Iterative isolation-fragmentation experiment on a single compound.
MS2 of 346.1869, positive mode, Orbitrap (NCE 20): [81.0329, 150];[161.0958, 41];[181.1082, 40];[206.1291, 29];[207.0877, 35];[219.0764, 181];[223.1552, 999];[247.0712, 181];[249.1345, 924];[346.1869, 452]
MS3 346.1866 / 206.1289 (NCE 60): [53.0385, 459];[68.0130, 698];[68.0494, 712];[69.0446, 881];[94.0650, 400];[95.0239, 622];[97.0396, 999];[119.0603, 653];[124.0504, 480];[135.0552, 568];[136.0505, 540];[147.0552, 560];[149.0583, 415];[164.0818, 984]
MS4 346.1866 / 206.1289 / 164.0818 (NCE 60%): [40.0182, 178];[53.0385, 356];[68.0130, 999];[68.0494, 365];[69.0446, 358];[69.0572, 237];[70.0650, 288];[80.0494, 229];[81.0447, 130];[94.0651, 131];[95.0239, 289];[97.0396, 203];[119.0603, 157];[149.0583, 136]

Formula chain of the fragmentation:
C17H24N5O3+, minus C6H8N2O2 gives C11H16N3O+, minus C3H6 gives C8H10N3O+
adduct: [M+H]+
formula: C17H23N5O3
name: 1-[(FURAN-2-YL)METHYL]-3-[1-(3-PROPOXYPYRAZIN-2-YL)PYRROLIDIN-3-YL]UREA
smiles: C(CC)Oc1nccnc1N1CCC(NC(=O)NCc2ccco2)C1
